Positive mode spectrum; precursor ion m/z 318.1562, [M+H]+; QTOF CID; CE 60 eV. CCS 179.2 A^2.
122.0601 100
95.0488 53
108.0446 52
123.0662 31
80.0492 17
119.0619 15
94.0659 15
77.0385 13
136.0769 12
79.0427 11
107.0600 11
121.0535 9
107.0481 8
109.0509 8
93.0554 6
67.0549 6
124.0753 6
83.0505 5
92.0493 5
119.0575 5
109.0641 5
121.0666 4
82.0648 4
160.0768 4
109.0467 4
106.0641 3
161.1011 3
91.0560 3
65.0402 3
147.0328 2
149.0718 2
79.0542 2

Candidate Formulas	C14H27Cl2F2N (+0.2 ppm), C15H19N5O3 (+0.4 ppm), C11H23F3N3O2P (+2.9 ppm), C12H25F2NO4S (+5.3 ppm), C9H24ClN5O5 (+7.3 ppm); 31 CHNOPSFCl formulas within 10 ppm
Formula	C15H19N5O3
Groups	amide, methoxy, benzene ring
Smiles	c1(C2CCOCC2)nnnn1CC(=O)Nc1ccc(OC)cc1
